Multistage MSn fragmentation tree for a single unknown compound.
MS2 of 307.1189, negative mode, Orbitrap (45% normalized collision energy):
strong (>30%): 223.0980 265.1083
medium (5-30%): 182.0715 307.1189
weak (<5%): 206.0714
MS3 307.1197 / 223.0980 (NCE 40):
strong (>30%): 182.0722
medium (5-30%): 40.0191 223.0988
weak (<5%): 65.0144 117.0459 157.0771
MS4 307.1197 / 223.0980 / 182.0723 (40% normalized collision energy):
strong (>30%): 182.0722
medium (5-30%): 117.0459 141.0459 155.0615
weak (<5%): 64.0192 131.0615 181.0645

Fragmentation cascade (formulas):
C17H15N4O2-, minus C4H4O2 gives C13H11N4-, minus C2H3N gives C11H8N3-
ADDUCT	[M-H]-
FORMULA	C17H16N4O2
SMILES	CC(=O)Nc1cc(NC(C)=O)cc(-c2nc3ccccc3[nH]2)c1
